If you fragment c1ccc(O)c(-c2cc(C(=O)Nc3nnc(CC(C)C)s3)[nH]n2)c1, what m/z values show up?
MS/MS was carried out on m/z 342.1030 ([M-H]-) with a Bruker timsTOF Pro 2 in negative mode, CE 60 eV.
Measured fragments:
"m/z (Th)","Relative intensity [%]"
"90.034","4"
"118.029","54"
"129.033","7"
"130.039","4"
"157.029","36"
"159.056","100"
"184.051","17"
"227.055","9"
"227.060","9"
Collision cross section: 185.9
